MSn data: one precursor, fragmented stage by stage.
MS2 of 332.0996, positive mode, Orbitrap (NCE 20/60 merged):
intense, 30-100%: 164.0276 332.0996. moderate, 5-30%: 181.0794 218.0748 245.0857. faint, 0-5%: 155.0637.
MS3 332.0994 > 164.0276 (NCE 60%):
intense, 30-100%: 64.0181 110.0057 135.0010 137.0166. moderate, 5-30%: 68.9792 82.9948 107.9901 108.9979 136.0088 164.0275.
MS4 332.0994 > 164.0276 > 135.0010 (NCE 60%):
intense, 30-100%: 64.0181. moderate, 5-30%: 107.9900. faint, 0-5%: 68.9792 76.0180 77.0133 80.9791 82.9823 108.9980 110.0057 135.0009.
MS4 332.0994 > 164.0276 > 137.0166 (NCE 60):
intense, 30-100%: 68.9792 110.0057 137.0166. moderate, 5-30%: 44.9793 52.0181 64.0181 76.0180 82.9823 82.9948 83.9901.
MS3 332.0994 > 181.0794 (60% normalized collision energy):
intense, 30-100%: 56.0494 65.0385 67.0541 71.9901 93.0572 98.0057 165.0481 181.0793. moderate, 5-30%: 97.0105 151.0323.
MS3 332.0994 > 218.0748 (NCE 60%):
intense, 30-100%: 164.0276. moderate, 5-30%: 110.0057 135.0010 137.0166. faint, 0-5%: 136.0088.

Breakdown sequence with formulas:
C15H18N5S2+ -(C8H12N2S)-> C7H6N3S+ -(CH3N)-> C6H3N2S+
C15H18N5S2+ -(C8H12N2S)-> C7H6N3S+ -(CHN)-> C6H5N2S+
C15H18N5S2+ -(C6H5N3S)-> C9H13N2S+
C15H18N5S2+ -(C4H6N2S)-> C11H12N3S+
Adduct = [M+H]+
Formula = C15H17N5S2
Smiles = CCc1nnc(C2CCN(c3ncnc4ccsc34)CC2)s1
